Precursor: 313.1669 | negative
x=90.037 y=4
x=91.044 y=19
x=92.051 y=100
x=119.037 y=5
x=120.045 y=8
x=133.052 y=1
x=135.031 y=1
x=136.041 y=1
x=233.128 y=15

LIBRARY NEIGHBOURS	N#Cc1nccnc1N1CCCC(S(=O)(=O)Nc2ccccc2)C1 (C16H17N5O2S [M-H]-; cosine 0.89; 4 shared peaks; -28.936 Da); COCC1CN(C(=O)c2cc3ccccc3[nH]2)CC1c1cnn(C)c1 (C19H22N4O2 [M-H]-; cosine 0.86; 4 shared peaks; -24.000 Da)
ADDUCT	[M-H]-
FORMULA	C17H22N4O2
PRECURSOR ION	C17H21N4O2-
GROUPS	amide, aniline nitrogen, benzene ring, morpholine, pyrazole
SMILES	CC1CN(C(=O)c2ccc(NCc3cc[nH]n3)cc2)CC(C)O1
INSTRUMENT	Bruker timsTOF Pro 2
COLLISION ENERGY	60 eV
CCS	190.6
